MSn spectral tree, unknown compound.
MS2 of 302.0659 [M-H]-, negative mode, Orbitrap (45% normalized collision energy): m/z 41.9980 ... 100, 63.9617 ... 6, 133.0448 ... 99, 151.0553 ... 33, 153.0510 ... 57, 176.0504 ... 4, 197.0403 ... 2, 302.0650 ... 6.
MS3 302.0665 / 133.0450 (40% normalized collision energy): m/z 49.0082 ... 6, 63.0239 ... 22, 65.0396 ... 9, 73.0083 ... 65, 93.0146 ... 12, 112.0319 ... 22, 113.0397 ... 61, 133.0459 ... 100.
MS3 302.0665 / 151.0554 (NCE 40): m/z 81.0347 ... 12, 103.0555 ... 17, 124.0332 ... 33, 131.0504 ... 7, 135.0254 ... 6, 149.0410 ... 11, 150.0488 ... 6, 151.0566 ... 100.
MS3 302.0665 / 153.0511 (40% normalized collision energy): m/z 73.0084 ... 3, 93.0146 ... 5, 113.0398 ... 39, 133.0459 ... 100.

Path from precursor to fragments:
C13H14F2NO3S-, minus C4H8FNO3S gives C9H6F-
C13H14F2NO3S-, minus C4H7NO3S gives C9H7F2-
{"formula": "C13H15F2NO3S", "smiles": "CCCS(=O)(=O)NC(=O)c1cc(C2CC2)c(F)cc1F"}
